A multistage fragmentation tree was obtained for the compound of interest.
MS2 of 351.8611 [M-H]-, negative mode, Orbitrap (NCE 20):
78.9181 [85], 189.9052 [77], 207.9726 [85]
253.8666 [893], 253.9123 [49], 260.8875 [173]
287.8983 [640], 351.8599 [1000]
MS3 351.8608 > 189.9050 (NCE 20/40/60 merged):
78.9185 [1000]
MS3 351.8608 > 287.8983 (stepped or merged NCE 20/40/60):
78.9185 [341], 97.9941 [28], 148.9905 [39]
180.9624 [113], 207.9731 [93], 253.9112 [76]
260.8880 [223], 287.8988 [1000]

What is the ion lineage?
C8H4BrClN3O2S2- -(C3H2N2O2S2)-> C5H2BrClN-
Question: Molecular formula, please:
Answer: C8H5BrClN3O2S2
Question: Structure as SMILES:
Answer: c1(Cl)ncc(S(=O)(=O)Nc2nccs2)cc1Br
